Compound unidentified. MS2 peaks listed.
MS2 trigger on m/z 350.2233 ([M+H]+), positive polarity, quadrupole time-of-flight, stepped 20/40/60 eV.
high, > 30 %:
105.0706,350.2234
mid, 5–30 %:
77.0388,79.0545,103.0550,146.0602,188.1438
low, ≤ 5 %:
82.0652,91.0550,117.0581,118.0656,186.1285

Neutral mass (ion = [M+H]+): 350.2233 - 1.0073 = 349.2160 Da.
The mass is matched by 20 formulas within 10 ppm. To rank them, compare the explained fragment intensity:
C19H28FN3O2 -1.5 ppm, 100%
C22H27N3O +1.7 ppm, 100%
C20H32NO2P -3.0 ppm, 100%
C21H32ClNO -3.5 ppm, 100%
C15H24FN9 +6.2 ppm, 100%
Explained-intensity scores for C22H27N3O and C15H24FN9 are indistinguishable; the molecular formula is C22H27N3O (+1.7 ppm, RDBE 11).
What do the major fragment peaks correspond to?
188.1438 C13H18N+, loss of C9H10N2O
146.0602 C9H8NO+, loss of C13H20N2
118.0656 C8H8N+, loss of C14H20N2O
105.0706 C8H9+, loss of C14H19N3O
103.0550 C8H7+, loss of C14H21N3O
79.0545 C6H7+, loss of C16H21N3O
77.0388 C6H5+, loss of C16H23N3O; phenyl
Solution: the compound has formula C22H27N3O and SMILES Cc1ccccc1CN1CCC(NC(=O)c2cccnc2C2CC2)CC1.
